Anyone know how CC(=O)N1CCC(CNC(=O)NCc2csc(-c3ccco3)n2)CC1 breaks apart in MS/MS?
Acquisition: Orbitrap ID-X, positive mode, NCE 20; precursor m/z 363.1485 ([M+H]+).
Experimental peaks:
|| m/e || Relative intensity ||
|| 157.1334 || 0.07 ||
|| 164.0163 || 0.24 ||
|| 181.0428 || 1.00 ||
|| 207.0222 || 0.11 ||
|| 363.1479 || 0.03 ||
